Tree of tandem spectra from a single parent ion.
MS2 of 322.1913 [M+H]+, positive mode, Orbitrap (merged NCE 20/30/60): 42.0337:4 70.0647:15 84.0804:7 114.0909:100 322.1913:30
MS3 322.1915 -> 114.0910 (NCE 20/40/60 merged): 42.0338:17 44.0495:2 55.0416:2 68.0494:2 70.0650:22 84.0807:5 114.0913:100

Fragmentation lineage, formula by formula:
C20H24N3O+ -(C14H12N2)-> C6H12NO+
Q: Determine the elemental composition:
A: C20H23N3O
Q: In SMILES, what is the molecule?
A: c1ccc(Cc2nc3ccccc3n2CCN2CCOCC2)cc1
Q: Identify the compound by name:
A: 4-[2-(2-benzylbenzimidazol-1-yl)ethyl]morpholine
